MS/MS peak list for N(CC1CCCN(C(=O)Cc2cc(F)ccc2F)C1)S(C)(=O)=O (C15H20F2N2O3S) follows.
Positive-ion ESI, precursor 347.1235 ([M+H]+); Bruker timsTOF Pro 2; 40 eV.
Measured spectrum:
96.0814[2.3] (C6H10N+) | 97.0891[2.3] (C6H11N+) | 98.0970[23.2] (C6H12N+) | 108.0119[2.5] (C2H6NO2S+)
111.0925[2.3] (C6H11N2+) | 115.1237[4.4] (C6H15N2+) | 127.0362[85.3] (C7H5F2+) | 193.1015[100.0]
195.0980[6.5]
CCS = 172.4
